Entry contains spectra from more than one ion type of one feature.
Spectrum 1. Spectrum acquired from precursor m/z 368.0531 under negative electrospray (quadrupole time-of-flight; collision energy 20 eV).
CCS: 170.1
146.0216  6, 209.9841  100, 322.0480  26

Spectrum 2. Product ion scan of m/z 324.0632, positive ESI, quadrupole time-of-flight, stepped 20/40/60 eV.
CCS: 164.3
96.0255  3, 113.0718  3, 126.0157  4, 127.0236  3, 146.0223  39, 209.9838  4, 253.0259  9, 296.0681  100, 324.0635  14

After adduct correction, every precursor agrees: 323.0549 from 368.0531 as [M+HCOO]-, 323.0559 from 324.0632 as [M+H]+.
Q: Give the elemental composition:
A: C11H12F3N3O3S
Q: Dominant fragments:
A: from the [M+H]+ precursor, 296.0681 C10H13F3N3O2S+, 253.0259 C8H8F3N2O2S+, 209.9838 C6H3F3NO2S+, 146.0223 C6H3F3N+
Q: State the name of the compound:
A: 3-methyl-4-{[6-(trifluoromethyl)pyridin-3-yl]sulfonyl}piperazin-2-one
Q: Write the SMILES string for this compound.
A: CC1C(=O)NCCN1S(=O)(=O)c1ccc(C(F)(F)F)nc1
